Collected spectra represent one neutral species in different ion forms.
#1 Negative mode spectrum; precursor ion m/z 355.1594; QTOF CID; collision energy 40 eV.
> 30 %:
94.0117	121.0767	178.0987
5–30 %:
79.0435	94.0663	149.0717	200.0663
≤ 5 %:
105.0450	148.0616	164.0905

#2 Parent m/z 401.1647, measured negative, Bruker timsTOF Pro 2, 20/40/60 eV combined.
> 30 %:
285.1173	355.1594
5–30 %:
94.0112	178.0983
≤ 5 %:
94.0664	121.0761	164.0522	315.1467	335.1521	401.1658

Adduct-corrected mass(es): 356.1667 from 355.1594 as [M-H]-; 356.1665 from 401.1647 as [M+HCOO]-.
Give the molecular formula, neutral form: C16H22F2N4O3
What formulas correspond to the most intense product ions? from the [M-H]- precursor, 178.0987 C9H12N3O-, 149.0717 C8H9N2O-, 121.0767 C7H9N2-, 94.0663 C6H8N-, 94.0117 C2H2F2NO-
2D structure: CNC(=O)C1CN(C(=O)C(F)(F)C2(O)CCC2)CC1c1cnn(C)c1
